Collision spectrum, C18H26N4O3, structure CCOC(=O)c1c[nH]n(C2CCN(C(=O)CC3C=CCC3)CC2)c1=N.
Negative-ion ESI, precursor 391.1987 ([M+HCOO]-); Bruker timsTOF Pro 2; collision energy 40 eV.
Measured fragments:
108.020   0.41 <C4H2N3O->; 124.077   0.10 <C7H10NO->; 154.062   1.00 <C6H8N3O2->; 220.109   0.11 <C11H14N3O2->; 237.135   0.08 <C11H17N4O2->; 345.192   0.03 <C18H25N4O3->
Collision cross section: 205.4
